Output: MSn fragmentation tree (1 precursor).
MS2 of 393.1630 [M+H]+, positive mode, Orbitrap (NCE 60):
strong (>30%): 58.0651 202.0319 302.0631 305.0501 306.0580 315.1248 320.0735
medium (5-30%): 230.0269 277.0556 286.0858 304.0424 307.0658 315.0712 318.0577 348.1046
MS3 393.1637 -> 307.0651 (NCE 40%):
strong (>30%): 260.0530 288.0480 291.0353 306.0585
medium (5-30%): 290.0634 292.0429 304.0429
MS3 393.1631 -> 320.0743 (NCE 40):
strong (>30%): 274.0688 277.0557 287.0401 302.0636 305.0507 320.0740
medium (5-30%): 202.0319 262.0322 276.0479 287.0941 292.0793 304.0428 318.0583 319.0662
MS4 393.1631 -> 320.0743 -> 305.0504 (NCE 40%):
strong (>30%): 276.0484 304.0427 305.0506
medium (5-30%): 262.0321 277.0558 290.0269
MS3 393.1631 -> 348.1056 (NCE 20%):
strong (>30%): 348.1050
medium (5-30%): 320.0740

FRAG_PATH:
C23H25N2O2S+ -(C5H12N)-> C18H13NO2S+
C23H25N2O2S+ -(C4H11N)-> C19H14NO2S+ -(CH3)-> C18H11NO2S+
C23H25N2O2S+ -(C2H7N)-> C21H18NO2S+
What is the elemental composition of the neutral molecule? C23H24N2O2S. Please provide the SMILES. Cc1cc(O)c(-c2ccc(C(C)CN(C)C)cc2)c2c1[nH]c(=O)c1sccc12.
